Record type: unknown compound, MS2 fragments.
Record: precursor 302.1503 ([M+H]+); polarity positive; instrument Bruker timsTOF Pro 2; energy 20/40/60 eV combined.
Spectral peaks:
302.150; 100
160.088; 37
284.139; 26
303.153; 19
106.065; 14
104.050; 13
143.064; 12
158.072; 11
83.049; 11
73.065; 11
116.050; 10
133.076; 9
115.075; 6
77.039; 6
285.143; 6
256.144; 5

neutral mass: 301.1426
precursor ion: C16H20N3O3+
formula: C16H19N3O3
groups: carboxylic acid; amide; benzene ring; pyrazole
smiles: CC(C)(CC(=O)O)CC(=O)Nc1cnn(-c2ccccc2)c1
